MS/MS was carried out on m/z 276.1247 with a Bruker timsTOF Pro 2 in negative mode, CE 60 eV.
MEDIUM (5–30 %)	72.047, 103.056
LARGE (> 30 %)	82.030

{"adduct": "[M-H]-", "formula": "C15H19NO4", "precursor_ion": "C15H18NO4-", "smiles": "CCOC1CC1C(=O)NCCc1ccc(C(=O)O)cc1"}
